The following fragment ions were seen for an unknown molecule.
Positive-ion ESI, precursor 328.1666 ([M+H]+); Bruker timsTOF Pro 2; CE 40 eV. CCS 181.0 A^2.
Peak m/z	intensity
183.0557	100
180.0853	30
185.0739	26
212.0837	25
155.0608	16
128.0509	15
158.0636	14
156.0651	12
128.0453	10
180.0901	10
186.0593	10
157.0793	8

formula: C18H21N3O3
smiles: CCC(CC)(CNC(=O)c1cncnc1-c1ccccc1)C(=O)O
